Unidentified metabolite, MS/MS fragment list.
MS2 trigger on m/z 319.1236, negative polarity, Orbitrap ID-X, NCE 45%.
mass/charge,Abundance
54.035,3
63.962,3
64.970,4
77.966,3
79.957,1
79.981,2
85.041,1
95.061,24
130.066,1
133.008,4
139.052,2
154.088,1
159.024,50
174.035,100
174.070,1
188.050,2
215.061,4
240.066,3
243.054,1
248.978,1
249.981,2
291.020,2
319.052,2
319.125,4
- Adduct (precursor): [M-H]-
- What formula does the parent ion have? C15H19N4O2S-
- Lost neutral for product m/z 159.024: C10H12N2
- Empirical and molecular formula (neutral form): C15H20N4O2S
- double_bond_equivalents: 8
- Substructures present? secondary amine; sulfonamide; benzene ring; pyrazole
- Deduced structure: n1(C)cc(S(=O)(=O)NCC2Cc3ccccc3CN2)c(C)n1
